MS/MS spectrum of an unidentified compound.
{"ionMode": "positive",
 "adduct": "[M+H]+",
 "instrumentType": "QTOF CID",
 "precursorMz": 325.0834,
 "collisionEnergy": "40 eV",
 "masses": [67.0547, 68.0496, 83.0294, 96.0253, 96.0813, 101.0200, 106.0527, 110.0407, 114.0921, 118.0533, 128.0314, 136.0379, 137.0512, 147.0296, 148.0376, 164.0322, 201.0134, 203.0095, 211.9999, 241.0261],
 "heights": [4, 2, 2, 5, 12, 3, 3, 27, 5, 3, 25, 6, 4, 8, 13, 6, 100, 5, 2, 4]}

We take [M+H]+, so the intact neutral weighs 325.0834 - 1.0073 = 324.0761 Da.
Elemental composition C12H15F3N2O3S (+1.8 ppm, RDBE 5), picked from 86 formulas within 10 ppm.
Sub-formulas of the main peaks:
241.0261 C7H8F3N2O2S+, loss of C5H8O
201.0134 C7H6FN2O2S+, loss of C5H10F2O
148.0376 C6H5F3N+, loss of C6H11NO3S
114.0921 C6H12NO+, loss of C6H4F3NO2S
96.0813 C6H10N+, loss of C6H6F3NO3S
67.0547 C5H7+, loss of C7H9F3N2O3S
ID: CN(CC1(O)CCC1)S(=O)(=O)c1cccnc1C(F)(F)F  FORMULA: C12H15F3N2O3S
